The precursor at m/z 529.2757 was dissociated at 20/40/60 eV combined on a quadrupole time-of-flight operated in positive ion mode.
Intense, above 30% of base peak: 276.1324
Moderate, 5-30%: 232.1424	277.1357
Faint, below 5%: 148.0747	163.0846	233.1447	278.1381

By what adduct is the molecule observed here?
[2M+Na]+
What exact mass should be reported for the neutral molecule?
253.1426
MolecularFormula:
C12H19N3O3
Which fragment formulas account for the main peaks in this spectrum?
276.1324 C12H19N3NaO3+; 232.1424 C11H19N3NaO+
Anyone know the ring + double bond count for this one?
5
Please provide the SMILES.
CCCc1nn(C2CCN(C(C)C)C2=O)c(=O)o1
